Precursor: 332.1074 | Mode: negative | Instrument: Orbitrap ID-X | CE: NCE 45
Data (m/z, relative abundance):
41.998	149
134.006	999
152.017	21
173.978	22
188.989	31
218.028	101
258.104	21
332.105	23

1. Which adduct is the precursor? [M-H]-
2. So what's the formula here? C16H19N3O3S
3. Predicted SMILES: COC(=O)N1CCC(CNC(=O)c2ccc3ncsc3c2)CC1
